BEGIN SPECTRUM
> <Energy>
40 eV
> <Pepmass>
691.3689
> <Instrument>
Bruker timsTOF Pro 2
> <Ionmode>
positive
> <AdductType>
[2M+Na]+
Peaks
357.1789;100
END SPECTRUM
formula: C18H26N2O4
fragments: 357.1789 C18H26N2NaO4+
